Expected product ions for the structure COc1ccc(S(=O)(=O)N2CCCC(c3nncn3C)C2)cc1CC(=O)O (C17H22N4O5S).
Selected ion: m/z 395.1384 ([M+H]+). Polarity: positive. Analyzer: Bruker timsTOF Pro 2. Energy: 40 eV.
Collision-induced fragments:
Intense: [349.133; 185.027; 137.060; 165.055]
Moderate: [121.065; 110.072; 377.127; 136.087; 229.017; 165.114; 84.056; 395.137; 181.051; 109.066; 149.024; 229.076; 83.073; 147.045; 138.103; 169.033]
